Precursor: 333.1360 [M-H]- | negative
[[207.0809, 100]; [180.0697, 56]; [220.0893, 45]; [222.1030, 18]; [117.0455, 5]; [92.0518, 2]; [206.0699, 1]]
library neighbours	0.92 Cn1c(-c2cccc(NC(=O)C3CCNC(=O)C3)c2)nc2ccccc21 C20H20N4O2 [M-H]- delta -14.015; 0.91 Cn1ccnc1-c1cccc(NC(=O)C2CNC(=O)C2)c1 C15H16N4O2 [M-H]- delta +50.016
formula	C19H18N4O2
groups	amide, lactam, benzene ring, imidazole
smiles	Cn1c(-c2cccc(NC(=O)C3CCC(=O)N3)c2)nc2ccccc21
instrument	Bruker timsTOF Pro 2
collision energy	60 eV
ccs	187.3
